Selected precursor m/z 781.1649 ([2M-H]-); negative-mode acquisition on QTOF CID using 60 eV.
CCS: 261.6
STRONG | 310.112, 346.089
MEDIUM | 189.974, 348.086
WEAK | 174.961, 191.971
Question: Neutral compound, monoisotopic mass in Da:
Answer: 391.0856
Question: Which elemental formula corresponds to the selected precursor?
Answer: C32H43Cl2N2O12S2-
Question: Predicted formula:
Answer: C16H22ClNO6S
Question: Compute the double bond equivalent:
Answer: 6
Question: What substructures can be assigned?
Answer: carboxylic acid, alcohol, sulfonamide, benzene ring, aryl chloride
Question: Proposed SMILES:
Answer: CC(C)(CNS(=O)(=O)c1ccc(C(=O)O)c(Cl)c1)C1(O)CCOCC1
Question: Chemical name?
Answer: 2-chloro-4-{[2-(4-hydroxyoxan-4-yl)-2-methylpropyl]sulfamoyl}benzoic acid
